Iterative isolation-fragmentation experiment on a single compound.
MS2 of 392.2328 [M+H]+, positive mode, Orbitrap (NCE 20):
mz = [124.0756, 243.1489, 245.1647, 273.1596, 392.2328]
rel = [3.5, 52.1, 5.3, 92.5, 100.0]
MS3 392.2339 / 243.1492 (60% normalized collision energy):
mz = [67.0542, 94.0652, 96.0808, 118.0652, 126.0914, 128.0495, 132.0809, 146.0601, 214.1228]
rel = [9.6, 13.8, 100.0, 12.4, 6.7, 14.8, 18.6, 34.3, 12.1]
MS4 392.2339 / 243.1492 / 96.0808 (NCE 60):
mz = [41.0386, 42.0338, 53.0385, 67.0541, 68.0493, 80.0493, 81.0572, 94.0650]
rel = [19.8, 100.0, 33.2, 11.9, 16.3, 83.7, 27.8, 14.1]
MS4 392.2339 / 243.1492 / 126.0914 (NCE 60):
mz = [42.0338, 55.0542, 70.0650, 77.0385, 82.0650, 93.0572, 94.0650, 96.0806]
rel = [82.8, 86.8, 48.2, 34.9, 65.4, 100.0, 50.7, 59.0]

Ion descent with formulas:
C24H30N3O2+, minus C9H11NO gives C15H19N2O+, minus C9H9NO gives C6H10N+
C24H30N3O2+, minus C9H11NO gives C15H19N2O+, minus C8H7N gives C7H12NO+
Best-fit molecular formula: C24H29N3O2. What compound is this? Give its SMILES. Cc1cc(C)cc(NC(=O)CN2CCC(C(=O)N3CCc4ccccc43)CC2)c1.
